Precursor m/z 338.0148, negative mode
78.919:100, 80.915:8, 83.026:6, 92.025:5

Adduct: [M-H]-. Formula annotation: C13H14BrN3O3. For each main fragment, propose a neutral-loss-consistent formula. 92.025 C4H2N3-, 83.026 C3H3N2O-, 78.919 Br-. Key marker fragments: 78.919 = bromide. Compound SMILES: Cc1nonc1CN(CC(=O)O)Cc1cccc(Br)c1. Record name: 2-{[(3-bromophenyl)methyl][(4-methyl-1,2,5-oxadiazol-3-yl)methyl]amino}acetic acid. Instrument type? Bruker timsTOF Pro 2. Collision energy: 60 eV. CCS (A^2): 171.1.
